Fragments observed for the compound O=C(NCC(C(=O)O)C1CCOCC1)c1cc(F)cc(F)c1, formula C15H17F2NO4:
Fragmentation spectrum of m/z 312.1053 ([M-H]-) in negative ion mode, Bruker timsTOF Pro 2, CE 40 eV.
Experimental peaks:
strong (>30%): 156.0271 [C7H4F2NO-]
medium (5-30%): 93.0144 [C6H2F-] 113.0212 [C6H3F2-] 143.0718 [C7H11O3-]
